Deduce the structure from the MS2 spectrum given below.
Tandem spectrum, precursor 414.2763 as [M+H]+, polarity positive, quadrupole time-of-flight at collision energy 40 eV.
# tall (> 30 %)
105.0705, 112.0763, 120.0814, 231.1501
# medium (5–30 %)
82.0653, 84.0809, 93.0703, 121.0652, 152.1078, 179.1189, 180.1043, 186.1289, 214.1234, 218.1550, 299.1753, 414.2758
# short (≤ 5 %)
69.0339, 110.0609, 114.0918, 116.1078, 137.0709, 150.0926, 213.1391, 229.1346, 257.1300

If [M+H]+ is correct, the neutral compound is 414.2763 - 1.0073 = 413.2690 Da.
Of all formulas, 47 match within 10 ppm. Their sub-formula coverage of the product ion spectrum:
C24H35N3O3 +2.9 ppm, 91%
C18H36N7O2P +5.4 ppm, 92%
C19H33F2N7O -5.9 ppm, 90%
C17H32FN9O2 +6.6 ppm, 92%
Equal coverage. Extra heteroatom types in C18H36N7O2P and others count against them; C24H35N3O3 stands (+2.9 ppm, RDBE 9).
What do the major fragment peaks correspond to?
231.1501 C14H19N2O+, loss of C10H17NO2
152.1078 C9H14NO+, loss of C15H22N2O2
120.0814 C8H10N+, loss of C16H26N2O3
112.0763 C6H10NO+, loss of C18H26N2O2
105.0705 C8H9+, loss of C16H27N3O3
Candidate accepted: CC1CN(Cc2ccccc2CNC(=O)C2CCN(C(=O)C3CC3)CC2)CC(C)O1, C24H35N3O3.
